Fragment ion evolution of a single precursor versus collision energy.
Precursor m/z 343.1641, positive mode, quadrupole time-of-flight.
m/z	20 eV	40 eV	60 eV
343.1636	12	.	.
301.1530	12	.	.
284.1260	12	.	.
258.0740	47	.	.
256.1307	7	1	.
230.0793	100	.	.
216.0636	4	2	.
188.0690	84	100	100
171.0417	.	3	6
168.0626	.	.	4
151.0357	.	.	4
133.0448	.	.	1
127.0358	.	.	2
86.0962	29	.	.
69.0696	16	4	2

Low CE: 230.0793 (C11H11F3NO+) most intense. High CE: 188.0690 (C9H9F3N+) most intense.
Q: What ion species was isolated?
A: [M+H]+
Q: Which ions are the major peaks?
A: 301.1530 C15H20F3N2O+, 284.1260 C15H17F3NO+, 258.0740 C12H11F3NO2+, 230.0793 C11H11F3NO+, 188.0690 C9H9F3N+, 86.0962 C5H12N+, 69.0696 C5H9+
Q: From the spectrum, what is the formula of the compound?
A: C17H21F3N2O2
Q: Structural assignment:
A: CC(=O)NC(C)(C(=O)NC(C)C1CC1)c1cccc(C(F)(F)F)c1
